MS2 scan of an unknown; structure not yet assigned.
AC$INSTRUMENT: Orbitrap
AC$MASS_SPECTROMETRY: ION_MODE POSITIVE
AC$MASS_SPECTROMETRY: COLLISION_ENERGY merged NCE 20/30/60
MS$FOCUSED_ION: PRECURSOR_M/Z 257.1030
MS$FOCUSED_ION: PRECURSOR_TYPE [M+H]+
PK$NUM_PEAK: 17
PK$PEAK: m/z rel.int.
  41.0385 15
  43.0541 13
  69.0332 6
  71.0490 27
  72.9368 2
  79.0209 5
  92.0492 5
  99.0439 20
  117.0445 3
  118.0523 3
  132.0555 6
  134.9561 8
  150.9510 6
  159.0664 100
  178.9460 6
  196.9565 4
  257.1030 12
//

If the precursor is [M+H]+, then M = 257.1030 - 1.0073 = 256.0957 Da.
11 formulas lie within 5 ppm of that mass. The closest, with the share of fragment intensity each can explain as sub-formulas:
C13H12N4O2 -1.2 ppm, 86%
C12H16O6 +4.0 ppm, 36%
C10H18F2O3S +4.9 ppm, 38%
Anyone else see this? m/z 159.0664 fits C8H7N4+ from C13H12N4O2 but nothing from C10H18F2O3S.
C13H12N4O2 explains the most fragment signal, so it is taken as the formula (-1.2 ppm, 10 rings plus double bonds).
Fragment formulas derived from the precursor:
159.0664 C8H7N4+, loss of C5H6O2
118.0523 C7H6N2+, loss of C6H7N2O2
71.0490 C4H7O+, loss of C9H6N4O
69.0332 C4H5O+, loss of C9H8N4O
43.0541 C3H7+, loss of C10H6N4O2
41.0385 C3H5+, loss of C10H8N4O2
Putative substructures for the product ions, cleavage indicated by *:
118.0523 *c1n[nH]c2ccccc12
71.0490 *C1CCOC1
69.0332 *C1CCOC1
Confirmed: c12ccccc1c(-c1noc(C3CCOC3)n1)n[nH]2 (C13H12N4O2).
